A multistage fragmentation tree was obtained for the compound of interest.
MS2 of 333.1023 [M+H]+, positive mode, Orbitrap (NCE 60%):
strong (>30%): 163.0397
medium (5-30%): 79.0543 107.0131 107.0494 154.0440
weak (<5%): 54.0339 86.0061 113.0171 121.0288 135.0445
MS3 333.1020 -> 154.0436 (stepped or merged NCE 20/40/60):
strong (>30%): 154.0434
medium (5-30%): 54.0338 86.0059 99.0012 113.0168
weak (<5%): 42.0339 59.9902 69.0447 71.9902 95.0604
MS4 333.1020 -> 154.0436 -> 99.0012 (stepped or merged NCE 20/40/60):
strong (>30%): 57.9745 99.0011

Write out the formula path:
C15H17N4O3S+ -(C9H9NO3)-> C6H8N3S+ -(C3H5N)-> C3H3N2S+
Q: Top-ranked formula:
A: C15H16N4O3S
Q: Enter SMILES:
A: Cc1nnc(N2CC(NC(=O)c3cccc4c3OCCO4)C2)s1
